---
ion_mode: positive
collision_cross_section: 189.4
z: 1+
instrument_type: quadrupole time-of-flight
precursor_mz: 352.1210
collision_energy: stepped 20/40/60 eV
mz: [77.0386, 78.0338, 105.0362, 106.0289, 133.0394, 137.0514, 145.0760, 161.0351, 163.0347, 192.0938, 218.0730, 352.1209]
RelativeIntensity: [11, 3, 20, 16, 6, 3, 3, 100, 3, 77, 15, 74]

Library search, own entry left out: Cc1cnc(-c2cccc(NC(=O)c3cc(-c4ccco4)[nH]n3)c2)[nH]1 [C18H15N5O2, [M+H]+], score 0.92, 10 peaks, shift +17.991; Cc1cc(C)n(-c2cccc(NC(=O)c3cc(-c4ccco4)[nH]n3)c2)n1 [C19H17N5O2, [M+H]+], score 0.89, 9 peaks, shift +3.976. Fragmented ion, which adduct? [M+H]+. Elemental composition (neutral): C18H14FN5O2. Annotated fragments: 218.0730 C11H9FN3O+, 192.0938 C10H11FN3+, 161.0351 C8H5N2O2+, 133.0394 C7H5N2O+, 77.0386 C6H5+. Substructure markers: 77.0386 = phenyl. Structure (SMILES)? Cc1cnn(-c2ccc(NC(=O)c3cc(-c4ccco4)[nH]n3)cc2F)c1.
